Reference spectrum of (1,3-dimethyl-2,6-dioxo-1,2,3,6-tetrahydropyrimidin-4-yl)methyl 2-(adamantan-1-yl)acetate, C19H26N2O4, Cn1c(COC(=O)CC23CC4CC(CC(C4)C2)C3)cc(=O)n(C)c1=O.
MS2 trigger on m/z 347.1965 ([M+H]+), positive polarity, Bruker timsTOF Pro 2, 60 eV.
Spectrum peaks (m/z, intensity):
[171.077, 1000] (C7H11N2O3+)
[135.118, 268] (C10H15+)
[125.072, 236] (C6H9N2O+)
[114.056, 82]
[107.087, 58] (C8H11+)
[93.071, 53] (C7H9+)
[96.046, 51]
[154.074, 45] (C7H10N2O2+)
[138.043, 36] (C6H6N2O2+)
[83.014, 31]
[91.056, 28]
[79.056, 28] (C6H7+)
[77.040, 25]
[156.054, 23] (C6H8N2O3+)
CCS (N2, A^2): 186.6
